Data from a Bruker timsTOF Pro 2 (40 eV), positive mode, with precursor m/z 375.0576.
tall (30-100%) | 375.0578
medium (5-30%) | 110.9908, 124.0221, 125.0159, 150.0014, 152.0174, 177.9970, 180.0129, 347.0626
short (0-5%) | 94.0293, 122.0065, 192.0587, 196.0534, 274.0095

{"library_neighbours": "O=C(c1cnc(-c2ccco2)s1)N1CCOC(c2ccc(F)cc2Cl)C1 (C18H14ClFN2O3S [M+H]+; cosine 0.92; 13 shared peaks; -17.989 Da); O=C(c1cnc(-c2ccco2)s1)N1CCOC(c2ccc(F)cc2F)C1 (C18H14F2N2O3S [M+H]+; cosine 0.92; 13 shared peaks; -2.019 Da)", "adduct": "[M+H]+", "candidate_formulas": "C18H15ClN2O3S (+3.0 ppm), C10H11ClN8O6 (+3.5 ppm), C11H9F3N8O2S (-4.8 ppm), C23H15ClOS (-7.7 ppm); 187 CHNOPSFCl formulas within 10 ppm", "formula": "C18H15ClN2O3S", "precursor_ion": "C18H16ClN2O3S+", "neutral_losses": "CO (carbon monoxide) to 347.0626", "diagnostic_ions": "125.0159 = chlorobenzyl", "smiles": "O=C(c1cnc(-c2ccco2)s1)N1CCOC(c2cccc(Cl)c2)C1", "name": "2-(3-chlorophenyl)-4-[2-(furan-2-yl)-1,3-thiazole-5-carbonyl]morpholine"}
